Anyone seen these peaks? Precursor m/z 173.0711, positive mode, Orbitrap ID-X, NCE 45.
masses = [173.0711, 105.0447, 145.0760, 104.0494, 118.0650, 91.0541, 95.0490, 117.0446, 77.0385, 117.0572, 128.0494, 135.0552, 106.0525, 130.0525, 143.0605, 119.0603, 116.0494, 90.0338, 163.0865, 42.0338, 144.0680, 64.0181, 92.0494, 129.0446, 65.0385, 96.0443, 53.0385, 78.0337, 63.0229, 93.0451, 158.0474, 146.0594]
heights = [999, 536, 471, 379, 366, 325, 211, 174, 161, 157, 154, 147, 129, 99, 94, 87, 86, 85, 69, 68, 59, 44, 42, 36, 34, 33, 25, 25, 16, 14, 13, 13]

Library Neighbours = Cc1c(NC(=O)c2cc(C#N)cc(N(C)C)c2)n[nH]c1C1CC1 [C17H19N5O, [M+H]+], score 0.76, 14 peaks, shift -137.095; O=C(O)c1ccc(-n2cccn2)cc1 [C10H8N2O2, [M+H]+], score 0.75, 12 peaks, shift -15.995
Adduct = [M+H-H2O]+
Neutral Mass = 190.0742
Candidate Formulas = C10H10N2O2 (+0.8 ppm)
Formula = C10H10N2O2
Precursor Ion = C10H9N2O+
Fragments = 145.0760 C9H9N2+; 135.0552 C7H7N2O+; 130.0525 C8H6N2+; 128.0494 C9H6N+; 117.0446 C7H5N2+
Smiles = Cc1cc(C)n2ccc(C(=O)O)c2n1
Name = 2,4-dimethylpyrrolo[1,2-a]pyrimidine-8-carboxylic acid
